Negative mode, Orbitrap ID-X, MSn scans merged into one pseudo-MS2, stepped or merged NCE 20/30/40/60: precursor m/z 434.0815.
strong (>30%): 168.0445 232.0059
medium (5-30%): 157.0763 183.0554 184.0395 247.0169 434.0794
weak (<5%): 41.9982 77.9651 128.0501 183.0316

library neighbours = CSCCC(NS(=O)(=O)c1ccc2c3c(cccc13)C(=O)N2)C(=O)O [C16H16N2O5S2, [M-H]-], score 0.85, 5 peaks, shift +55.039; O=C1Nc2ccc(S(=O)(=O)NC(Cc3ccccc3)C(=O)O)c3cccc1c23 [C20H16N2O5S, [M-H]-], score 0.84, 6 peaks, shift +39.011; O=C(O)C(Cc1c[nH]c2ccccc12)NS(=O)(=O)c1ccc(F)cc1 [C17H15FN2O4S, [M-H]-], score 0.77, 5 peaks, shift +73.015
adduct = [M-H]-
formula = C22H17N3O5S
smiles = O=C1Nc2ccc(S(=O)(=O)NC(Cc3c[nH]c4ccccc34)C(=O)O)c3cccc1c23
